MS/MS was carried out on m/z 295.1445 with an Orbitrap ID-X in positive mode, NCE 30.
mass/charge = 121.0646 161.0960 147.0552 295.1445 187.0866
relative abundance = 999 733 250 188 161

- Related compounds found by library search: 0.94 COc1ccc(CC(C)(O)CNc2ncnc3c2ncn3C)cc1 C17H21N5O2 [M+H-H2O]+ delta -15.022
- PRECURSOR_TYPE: [M+H-H2O]+
- Give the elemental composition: C18H20N2O3
- What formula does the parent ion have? C18H19N2O2+
- Peak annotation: 161.0960 C11H13O+; 147.0552 C8H7N2O+; 121.0646 C8H9O+
- Class-specific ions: 121.0646 = methoxybenzyl
- What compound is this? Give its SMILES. COc1ccc(CC(C)(O)CNc2nc3ccccc3o2)cc1
